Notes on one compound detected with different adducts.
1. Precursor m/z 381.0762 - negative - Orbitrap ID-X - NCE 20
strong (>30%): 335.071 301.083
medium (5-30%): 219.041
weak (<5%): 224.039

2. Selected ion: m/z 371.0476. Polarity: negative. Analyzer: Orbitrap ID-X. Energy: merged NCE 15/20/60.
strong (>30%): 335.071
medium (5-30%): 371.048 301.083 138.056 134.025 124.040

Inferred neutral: 336.0780 from 381.0762 as [M+HCOO]-; 336.0782 from 371.0476 as [M+Cl]-
Question: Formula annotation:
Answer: C15H16N2O5S
Question: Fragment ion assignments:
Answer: from the [M+HCOO]- precursor, 335.071 C15H15N2O5S-, 301.083 C15H13N2O5-, 219.041 C10H7N2O4-
Question: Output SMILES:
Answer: N1(CC(=O)Nc2ccc3c(c2)OCO3)C(=O)C(C)SC(C)C1=O
